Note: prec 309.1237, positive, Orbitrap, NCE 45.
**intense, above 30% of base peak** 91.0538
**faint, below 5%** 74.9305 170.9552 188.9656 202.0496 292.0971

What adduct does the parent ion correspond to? [M+H]+
So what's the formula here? C18H16N2O3
SMILES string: COc1ccc2oc(=NCc3ccccc3)c(C(N)=O)cc2c1
